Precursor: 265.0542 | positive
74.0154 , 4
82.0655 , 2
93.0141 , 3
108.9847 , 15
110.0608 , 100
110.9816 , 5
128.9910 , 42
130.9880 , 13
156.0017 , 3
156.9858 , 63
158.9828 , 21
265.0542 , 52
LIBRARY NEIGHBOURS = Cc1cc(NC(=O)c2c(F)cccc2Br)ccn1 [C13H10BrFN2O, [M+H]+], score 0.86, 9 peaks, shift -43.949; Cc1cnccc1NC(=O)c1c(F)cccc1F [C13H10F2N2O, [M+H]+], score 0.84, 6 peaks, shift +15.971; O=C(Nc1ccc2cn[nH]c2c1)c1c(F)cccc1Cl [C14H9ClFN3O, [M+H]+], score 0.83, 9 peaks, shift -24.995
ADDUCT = [M+H]+
FORMULA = C13H10ClFN2O
FRAGMENTS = 156.9858 C7H3ClFO+, 128.9910 C6H3ClF+, 74.0154 C6H2+
RDBE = 9
GROUPS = amide, benzene ring, pyridine, aryl fluoride, aryl chloride
SMILES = c1cncc(C)c1NC(=O)c1ccc(Cl)cc1F
INSTRUMENT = Bruker timsTOF Pro 2
COLLISION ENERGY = 20/40/60 eV combined
CCS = 156.5
